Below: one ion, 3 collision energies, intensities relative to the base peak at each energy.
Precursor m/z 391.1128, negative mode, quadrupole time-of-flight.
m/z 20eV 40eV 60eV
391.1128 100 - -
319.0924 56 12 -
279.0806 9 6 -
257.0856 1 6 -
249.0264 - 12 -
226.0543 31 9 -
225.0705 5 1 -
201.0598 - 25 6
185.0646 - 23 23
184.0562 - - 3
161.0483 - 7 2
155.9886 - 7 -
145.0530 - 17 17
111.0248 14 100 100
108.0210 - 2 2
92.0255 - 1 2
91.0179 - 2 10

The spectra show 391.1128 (C19H20FN2O4S-) as the strongest signal at low energy, with 111.0248 (C6H4FO-) taking its place at high energy.
ADDUCT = [M-H]-
FRAGMENTS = 319.0924 C16H16FN2O2S-; 226.0543 C10H12NO3S-; 145.0530 C9H7NO-; 111.0248 C6H4FO-; 91.0179 C6H3O-
FORMULA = C19H21FN2O4S
SMILES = CC(Oc1cccc(F)c1)C(=O)Nc1ccc(S(=O)(=O)N(C)C2CC2)cc1
